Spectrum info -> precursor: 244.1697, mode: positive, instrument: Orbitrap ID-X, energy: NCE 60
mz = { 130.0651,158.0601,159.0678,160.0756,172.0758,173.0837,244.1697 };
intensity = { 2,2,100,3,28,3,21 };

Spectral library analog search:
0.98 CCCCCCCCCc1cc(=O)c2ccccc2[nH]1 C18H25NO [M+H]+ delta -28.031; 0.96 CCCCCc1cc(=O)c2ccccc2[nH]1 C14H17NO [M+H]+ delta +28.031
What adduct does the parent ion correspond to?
[M+H]+
What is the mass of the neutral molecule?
243.1623
Formula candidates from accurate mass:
C16H21NO (+0.4 ppm), C6H19F2N7O (+2.1 ppm), C13H22FNO2 (-4.3 ppm)
Give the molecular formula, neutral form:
C16H21NO
Any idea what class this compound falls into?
Organoheterocyclic compounds / Quinolines and derivatives
Output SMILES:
CCCCCCCc1cc(=O)c2ccccc2[nH]1
Give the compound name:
2-heptylquinolin-4(1H)-one
